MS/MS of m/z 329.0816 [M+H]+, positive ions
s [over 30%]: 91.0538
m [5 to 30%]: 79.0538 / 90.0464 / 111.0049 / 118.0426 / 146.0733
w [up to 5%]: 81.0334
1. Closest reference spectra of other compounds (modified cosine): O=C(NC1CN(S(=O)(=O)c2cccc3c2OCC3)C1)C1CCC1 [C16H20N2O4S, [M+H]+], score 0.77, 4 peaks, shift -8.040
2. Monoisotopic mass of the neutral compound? 328.0745
3. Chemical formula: C15H18Cl2N2O2
4. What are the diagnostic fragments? 91.0538 = benzyl/tropylium
5. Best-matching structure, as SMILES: CCC1C(=O)NCCN1C(=O)CCc1cccc(Cl)c1Cl
6. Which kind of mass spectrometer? Bruker timsTOF Pro 2
7. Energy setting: 60 eV
8. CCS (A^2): 187.6
